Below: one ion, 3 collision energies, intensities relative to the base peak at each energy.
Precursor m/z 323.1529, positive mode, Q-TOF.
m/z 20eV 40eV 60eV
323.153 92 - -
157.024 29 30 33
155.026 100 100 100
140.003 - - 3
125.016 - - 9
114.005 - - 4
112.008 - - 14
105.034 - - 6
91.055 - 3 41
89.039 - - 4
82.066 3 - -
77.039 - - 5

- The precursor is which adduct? [M+H]+
- What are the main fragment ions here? 155.026 C8H8ClO+; 112.008 C6H5Cl+; 91.055 C7H7+
- Chemical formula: C17H23ClN2O2
- Output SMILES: C1CC(N2CCCC2=O)CCN1Cc1ccc(OC)cc1Cl
